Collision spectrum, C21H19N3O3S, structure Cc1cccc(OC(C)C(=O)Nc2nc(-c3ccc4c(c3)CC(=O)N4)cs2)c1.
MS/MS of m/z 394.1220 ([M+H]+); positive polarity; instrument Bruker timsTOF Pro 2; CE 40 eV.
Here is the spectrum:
91.054 (5, C7H7+), 107.086 (4, C8H11+), 135.081 (14, C9H11O+), 162.038 (3), 190.033 (5), 230.075 (3, C12H12N3S+), 231.047 (21), 232.054 (21, C11H10N3OS+), 233.052 (4), 258.033 (3, C12H8N3O2S+), 258.070 (100, C13H12N3OS+), 260.068 (7)
CCS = 206.0
